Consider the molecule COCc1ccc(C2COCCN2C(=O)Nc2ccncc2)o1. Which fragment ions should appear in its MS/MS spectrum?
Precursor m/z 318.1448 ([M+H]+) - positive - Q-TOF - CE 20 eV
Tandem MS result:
318.1452; 100 (C16H20N3O4+) / 121.0404; 93 (C6H5N2O+) / 166.0872; 33 (C9H12NO2+) / 123.0447; 19 (C7H7O2+) / 286.1200; 15 (C15H16N3O3+) / 198.1132; 12 (C10H16NO3+) / 192.0668; 9 (C10H10NO3+) / 95.0613; 6 (C5H7N2+) / 86.0608; 5 (C4H8NO+) / 224.0924; 3 (C11H14NO4+)
Ion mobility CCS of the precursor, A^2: 172.9
